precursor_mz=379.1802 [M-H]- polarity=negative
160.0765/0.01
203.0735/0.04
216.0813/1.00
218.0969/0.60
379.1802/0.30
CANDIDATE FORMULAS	C11H25FN10O2S (+2.1 ppm), C18H31ClF2N2S (+2.7 ppm), C26H24N2O (-3.6 ppm), C11H28N10OS2 (-3.7 ppm), C14H30ClN6O2P (+4.8 ppm); 30 CHNOPSFCl formulas within 5 ppm
FORMULA	C26H24N2O
FRAGMENTS	218.0969 C16H12N-; 216.0813 C16H10N-; 203.0735 C15H9N-
CLASS	Quinolines and derivatives / Phenylquinolines
GROUPS	amide; benzene ring; pyridine
SMILES	CCC(NC(=O)c1c(C)c(-c2ccccc2)nc2ccccc12)c1ccccc1
INSTRUMENT	Orbitrap ID-X, MSn scans merged into one pseudo-MS2
COLLISION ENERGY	stepped or merged NCE 20/30/40/60
